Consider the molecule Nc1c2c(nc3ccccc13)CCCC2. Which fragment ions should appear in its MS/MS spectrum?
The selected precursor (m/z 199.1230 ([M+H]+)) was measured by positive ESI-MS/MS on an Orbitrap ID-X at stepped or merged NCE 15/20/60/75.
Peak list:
INTENSE (over 30%): 199.1230 [C13H15N2+] | MODERATE (5 to 30%): 171.0918 [C11H11N2+], 144.0808 | FAINT (up to 5%): 183.0919 [C12H11N2+], 197.1075, 158.0839 [C10H10N2+], 97.0075
